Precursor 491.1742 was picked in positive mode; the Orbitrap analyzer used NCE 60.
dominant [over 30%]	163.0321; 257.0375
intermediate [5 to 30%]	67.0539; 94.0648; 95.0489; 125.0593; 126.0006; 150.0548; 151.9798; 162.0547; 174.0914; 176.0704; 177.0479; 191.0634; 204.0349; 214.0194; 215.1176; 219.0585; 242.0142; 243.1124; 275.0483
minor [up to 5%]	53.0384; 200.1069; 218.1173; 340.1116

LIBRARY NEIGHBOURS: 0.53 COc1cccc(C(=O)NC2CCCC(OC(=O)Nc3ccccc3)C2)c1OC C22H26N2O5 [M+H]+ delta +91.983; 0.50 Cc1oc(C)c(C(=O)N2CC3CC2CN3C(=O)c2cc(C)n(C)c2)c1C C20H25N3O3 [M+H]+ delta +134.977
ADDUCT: [M+H]+
FORMULA: C26H26N4O4S
FRAGMENTS: 257.0375 C13H9N2O2S+, 219.0585 C11H11N2OS+, 176.0704 C10H10NO2+, 162.0547 C9H8NO2+, 67.0539 C5H7+
CLASS: Organoheterocyclic compounds / Thienopyrimidines
NAME: N-(3-METHOXYPHENYL)-1-[3-(3-METHOXYPHENYL)-4-OXO-3H,4H-THIENO[3,2-D]PYRIMIDIN-2-YL]PIPERIDINE-3-CARBOXAMIDE
SMILES: COc1cccc(NC(=O)C2CCCN(c3nc4ccsc4c(=O)n3-c3cccc(OC)c3)C2)c1
